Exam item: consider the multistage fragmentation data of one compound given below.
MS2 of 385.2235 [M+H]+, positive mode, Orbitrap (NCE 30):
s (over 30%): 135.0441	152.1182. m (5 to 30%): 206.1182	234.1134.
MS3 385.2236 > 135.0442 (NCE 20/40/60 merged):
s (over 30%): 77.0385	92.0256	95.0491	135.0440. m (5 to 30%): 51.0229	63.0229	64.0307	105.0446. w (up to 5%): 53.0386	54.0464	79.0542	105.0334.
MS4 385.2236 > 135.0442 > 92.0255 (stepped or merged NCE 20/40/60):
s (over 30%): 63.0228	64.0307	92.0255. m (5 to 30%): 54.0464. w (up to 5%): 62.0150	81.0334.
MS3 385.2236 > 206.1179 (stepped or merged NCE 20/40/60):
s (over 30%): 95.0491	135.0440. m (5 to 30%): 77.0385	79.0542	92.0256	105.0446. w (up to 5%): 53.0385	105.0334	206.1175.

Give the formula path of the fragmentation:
C21H29N4O3+ -(C13H22N4O)-> C8H7O2+ -(C2H3O)-> C6H4O+
C21H29N4O3+ -(C9H13N3O)-> C12H16NO2+
Formula	C21H28N4O3
Smiles	COc1ccccc1C(=O)NC(C(=O)N1CCC(c2nccn2C)C1)C(C)C
